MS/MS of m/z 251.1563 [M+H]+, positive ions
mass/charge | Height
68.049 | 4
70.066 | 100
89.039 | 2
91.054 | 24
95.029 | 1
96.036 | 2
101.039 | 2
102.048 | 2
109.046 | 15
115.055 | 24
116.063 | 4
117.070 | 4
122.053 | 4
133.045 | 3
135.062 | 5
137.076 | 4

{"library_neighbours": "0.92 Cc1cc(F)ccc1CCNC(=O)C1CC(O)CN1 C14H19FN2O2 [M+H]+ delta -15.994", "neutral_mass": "250.1481", "candidate_formulas": "C16H23Cl (+0.8 ppm), C11H20F2N2O2 (-1.0 ppm), C14H19FN2O (+3.5 ppm), C14H22N2S (-5.4 ppm), C11H23FN2OS (-10.0 ppm); 9 CHNOPSFCl formulas within 10 ppm", "formula": "C14H19FN2O", "smiles": "Cc1cc(CCNC(=O)C2CCCN2)ccc1F", "instrument": "Bruker timsTOF Pro 2", "collision_energy": "60 eV", "ccs": "160.8"}
